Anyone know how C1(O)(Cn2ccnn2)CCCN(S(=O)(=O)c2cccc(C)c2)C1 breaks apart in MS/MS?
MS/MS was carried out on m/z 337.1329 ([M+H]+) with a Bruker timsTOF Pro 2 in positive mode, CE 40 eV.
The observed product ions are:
Large: 91.055 [C7H7+]. Medium: 94.066 [C6H8N+] 96.081 [C6H10N+] 155.017 [C7H7O2S+] 250.090 [C13H16NO2S+]. Small: 70.041 [C2H4N3+] 83.073 [C5H9N+] 84.081 [C5H10N+] 98.061 [C5H8NO+] 137.108 139.022 [C7H7OS+].
